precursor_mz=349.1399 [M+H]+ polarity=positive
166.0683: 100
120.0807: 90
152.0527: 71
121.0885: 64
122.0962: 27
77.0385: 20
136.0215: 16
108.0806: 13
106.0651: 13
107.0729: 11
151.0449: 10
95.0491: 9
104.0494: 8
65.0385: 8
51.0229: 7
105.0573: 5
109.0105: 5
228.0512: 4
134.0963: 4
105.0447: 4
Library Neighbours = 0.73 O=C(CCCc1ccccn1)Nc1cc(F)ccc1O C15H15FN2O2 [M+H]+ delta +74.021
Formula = C18H24N2OS2
Smiles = CN(C)c1ccc(SCOCSc2ccc(N(C)C)cc2)cc1
Instrument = Orbitrap ID-X, MSn scans merged into one pseudo-MS2
Collision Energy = NCE 15/20/40/60 merged
